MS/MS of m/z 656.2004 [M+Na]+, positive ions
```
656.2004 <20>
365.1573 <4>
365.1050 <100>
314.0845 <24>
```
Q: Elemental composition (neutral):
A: C23H39NO19
Q: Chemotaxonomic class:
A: Fatty Acyls
Q: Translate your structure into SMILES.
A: CC(=O)NC1C(O)CC(OC2C(O)C(CO)OC(OC(C(O)CO)C(O)C(O)C=O)C2O)(C(=O)O)OC1C(O)C(O)CO
Q: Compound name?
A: 3'-Sialyllactose
Q: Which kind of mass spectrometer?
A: Orbitrap ID-X, MSn scans merged into one pseudo-MS2
Q: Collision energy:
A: NCE 20/30/40/60 merged
